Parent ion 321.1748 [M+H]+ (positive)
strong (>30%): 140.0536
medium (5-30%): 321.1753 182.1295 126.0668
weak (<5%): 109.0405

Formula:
C16H24N4OS
Annotate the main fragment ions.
182.1295 C9H16N3O+; 140.0536 C7H10NS+; 126.0668 C5H8N3O+
Functional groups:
amide; pyrazole; thiazole
Best-matching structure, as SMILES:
Cc1csc(C(C)(C)NC(=O)c2cc(C)n(C(C)(C)C)n2)n1
Instrument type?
Bruker timsTOF Pro 2
CE:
20 eV
Collision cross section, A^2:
181.5
